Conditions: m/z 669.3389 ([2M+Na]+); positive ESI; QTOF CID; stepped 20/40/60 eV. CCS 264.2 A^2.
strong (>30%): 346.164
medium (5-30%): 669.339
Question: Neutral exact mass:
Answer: 323.1746
Question: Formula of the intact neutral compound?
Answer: C18H21N5O
